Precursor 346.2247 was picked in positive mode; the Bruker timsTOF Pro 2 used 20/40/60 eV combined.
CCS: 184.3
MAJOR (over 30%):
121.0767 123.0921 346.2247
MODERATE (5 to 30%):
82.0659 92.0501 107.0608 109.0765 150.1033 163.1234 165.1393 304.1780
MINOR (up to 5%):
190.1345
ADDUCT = [M+H]+
NEUTRAL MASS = 345.2165
FRAGMENTS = 165.1393 C10H17N2+; 123.0921 C7H11N2+; 121.0767 C7H9N2+
FORMULA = C18H27N5O2
GROUPS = alcohol; tertiary amine; aniline nitrogen; pyridine; pyrrolidine; pyrazole
SMILES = CC(C)N(C)c1ccc(CN2CC(O)C(Oc3cnn(C)c3)C2)cn1
NAME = (3R,4R)-1-({6-[methyl(propan-2-yl)amino]pyridin-3-yl}methyl)-4-[(1-methyl-1H-pyrazol-4-yl)oxy]pyrrolidin-3-ol
